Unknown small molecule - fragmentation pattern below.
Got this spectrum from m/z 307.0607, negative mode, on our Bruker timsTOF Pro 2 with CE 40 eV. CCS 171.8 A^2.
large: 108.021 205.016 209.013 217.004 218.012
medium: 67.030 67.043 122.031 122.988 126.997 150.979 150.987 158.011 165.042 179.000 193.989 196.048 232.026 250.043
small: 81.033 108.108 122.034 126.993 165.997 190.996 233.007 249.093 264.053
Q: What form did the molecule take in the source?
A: [M-H]-
Q: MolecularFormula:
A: C13H13ClN4O3
Q: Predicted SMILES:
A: C(=O)(Nc1ccn(CC(N)=O)n1)c1ccc(Cl)cc1OC
Q: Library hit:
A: N-[1-(carbamoylmethyl)-1H-pyrazol-3-yl]-4-chloro-2-methoxybenzamide
